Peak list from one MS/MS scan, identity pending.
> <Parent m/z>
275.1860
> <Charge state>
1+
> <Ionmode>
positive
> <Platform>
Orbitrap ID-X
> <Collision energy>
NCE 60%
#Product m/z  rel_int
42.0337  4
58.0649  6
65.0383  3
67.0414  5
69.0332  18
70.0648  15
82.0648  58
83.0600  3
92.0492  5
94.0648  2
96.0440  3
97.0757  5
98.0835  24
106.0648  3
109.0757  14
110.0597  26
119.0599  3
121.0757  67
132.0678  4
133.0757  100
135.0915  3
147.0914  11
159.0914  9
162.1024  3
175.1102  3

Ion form [M+H]+; neutral M computed as 275.1860 - 1.0073 = 274.1787.
Formula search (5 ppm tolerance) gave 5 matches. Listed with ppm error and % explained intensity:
C15H22N4O -2.3 ppm, 100%
C14H26O5 +2.6 ppm, 5%
C8H19FN10 +3.3 ppm, 62%
C8H19FN10 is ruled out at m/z 69.0332, a fragment that C15H22N4O explains as C4H5O+.
Assigned: C15H22N4O; ppm error -2.3; rings + double bonds 7.
Fragment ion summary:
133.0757 C8H9N2+, loss of C7H14N2O
121.0757 C7H9N2+, loss of C8H14N2O
98.0835 C5H10N2+, loss of C10H13N2O
82.0648 C5H8N+, loss of C10H15N3O
69.0332 C4H5O+, loss of C11H18N4
Pretty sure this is CN1CCN(c2ncccc2CNC(=O)C2CC2)CC1 - formula checks out as C15H22N4O.
